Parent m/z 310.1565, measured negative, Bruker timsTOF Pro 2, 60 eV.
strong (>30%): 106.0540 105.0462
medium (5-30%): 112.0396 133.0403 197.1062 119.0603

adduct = [M-H]-
formula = C18H21N3O2
smiles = CCC(=O)NCC(=O)Nc1cc(CCc2ccccc2)ccn1
